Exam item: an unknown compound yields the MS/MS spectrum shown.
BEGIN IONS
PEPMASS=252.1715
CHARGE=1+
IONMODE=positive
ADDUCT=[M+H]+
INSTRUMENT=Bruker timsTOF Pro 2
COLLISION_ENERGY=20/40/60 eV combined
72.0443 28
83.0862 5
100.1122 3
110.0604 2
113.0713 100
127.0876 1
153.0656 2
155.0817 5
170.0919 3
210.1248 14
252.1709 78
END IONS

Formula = C13H21N3O2
Smiles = C=CCC(CC)NC(=O)Nc1c(CC)noc1C
Name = 1-(3-ethyl-5-methyl-1,2-oxazol-4-yl)-3-(hex-5-en-3-yl)urea
